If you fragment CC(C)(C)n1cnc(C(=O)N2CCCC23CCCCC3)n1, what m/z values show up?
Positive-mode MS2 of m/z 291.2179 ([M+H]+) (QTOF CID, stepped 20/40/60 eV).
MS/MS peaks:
mz <- c(79.055, 81.070, 96.020, 113.046, 123.117, 125.046, 235.157, 291.219)
intensity <- c(64, 263, 302, 186, 50, 100, 1000, 507)
CCS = 173.8
